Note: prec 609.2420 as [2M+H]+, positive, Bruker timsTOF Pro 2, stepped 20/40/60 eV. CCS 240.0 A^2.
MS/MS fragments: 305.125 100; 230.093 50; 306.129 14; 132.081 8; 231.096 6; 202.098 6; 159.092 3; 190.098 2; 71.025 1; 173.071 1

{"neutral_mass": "304.1172", "precursor_ion": "C28H33N8O8+", "fragments": "230.093 C12H12N3O2+, 202.098 C11H12N3O+", "formula": "C14H16N4O4", "rdbe": "9", "groups": "carboxylic acid; amide; benzene ring", "smiles": "Cc1ccc(C)c(-n2cnc(=O)n2CC(=O)NCC(=O)O)c1"}
